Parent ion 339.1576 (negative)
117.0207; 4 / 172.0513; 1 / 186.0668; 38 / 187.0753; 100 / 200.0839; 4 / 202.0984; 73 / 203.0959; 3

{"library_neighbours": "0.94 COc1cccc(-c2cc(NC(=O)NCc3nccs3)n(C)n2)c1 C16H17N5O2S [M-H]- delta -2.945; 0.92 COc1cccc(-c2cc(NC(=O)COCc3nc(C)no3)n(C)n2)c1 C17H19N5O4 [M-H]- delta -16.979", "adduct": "[M-H]-", "formula": "C17H20N6O2", "precursor_ion": "C17H19N6O2-", "fragments": "202.0984 C11H12N3O-, 200.0839 C11H10N3O-, 186.0668 C10H8N3O-", "groups": "methoxy, urea, benzene ring, pyrazole", "smiles": "COc1cccc(-c2cc(NC(=O)NCc3ccnn3C)n(C)n2)c1", "instrument": "Bruker timsTOF Pro 2", "collision_energy": "40 eV", "ccs": "202.2"}
